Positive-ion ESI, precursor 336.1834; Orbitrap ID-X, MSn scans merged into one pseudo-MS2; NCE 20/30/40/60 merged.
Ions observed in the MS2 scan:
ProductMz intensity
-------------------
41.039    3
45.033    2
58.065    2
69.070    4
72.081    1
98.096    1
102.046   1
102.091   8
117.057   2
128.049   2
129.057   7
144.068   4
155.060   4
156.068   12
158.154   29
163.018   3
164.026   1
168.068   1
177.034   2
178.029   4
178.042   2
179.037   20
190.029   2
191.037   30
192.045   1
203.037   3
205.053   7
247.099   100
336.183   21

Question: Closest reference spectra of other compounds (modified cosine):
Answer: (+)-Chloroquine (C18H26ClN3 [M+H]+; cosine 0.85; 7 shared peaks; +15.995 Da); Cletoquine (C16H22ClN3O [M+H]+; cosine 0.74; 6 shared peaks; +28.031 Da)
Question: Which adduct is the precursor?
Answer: [M+H]+
Question: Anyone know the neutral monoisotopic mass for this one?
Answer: 335.1764
Question: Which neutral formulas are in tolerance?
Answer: C18H26ClN3O (-0.9 ppm), C13H23F2N5O3 (-2.3 ppm), C14H27FN3O3P (-3.8 ppm), C15H27ClFN3O2 (-4.4 ppm), C19H21N5O (+4.5 ppm); 14 CHNOPSFCl formulas within 5 ppm
Question: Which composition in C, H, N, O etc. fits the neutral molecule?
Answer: C18H26ClN3O
Question: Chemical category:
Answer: Quinolines and derivatives / Aminoquinolines and derivatives
Question: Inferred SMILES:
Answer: CCN(CCO)CCCC(C)Nc1ccnc2cc(Cl)ccc12
Question: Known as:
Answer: Hydroxychloroquine
